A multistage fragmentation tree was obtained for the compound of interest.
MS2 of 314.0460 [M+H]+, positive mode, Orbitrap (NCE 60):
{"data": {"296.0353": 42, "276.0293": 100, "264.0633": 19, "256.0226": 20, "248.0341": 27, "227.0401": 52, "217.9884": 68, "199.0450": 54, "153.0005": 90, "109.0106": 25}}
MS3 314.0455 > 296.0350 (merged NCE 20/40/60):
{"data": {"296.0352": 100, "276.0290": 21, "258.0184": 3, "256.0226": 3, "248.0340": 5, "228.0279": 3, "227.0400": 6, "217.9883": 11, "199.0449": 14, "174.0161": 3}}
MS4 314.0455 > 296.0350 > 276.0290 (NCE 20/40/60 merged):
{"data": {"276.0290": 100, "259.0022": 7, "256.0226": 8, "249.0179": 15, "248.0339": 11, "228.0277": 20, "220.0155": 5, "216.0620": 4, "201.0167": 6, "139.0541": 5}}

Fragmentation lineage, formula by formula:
C14H11F3NO2S+ -(H2O)-> C14H9F3NOS+ -(FH)-> C14H8F2NOS+
{"formula": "C14H10F3NO2S", "smiles": "c1(C(F)(F)F)ccc(Sc2ccccc2C(=O)O)c(N)c1"}
